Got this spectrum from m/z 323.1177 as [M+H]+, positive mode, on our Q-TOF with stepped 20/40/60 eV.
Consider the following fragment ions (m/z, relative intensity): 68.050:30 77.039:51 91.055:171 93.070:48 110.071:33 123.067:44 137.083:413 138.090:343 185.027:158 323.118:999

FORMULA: C14H18N4O3S
SMILES: COc1ccc(C)cc1S(=O)(=O)Nc1nc(C2CC2)nn1C
